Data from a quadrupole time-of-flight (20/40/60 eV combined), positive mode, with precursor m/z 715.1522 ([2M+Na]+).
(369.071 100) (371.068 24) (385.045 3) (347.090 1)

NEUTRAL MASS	346.0808
FORMULA	C14H14ClF3N4O
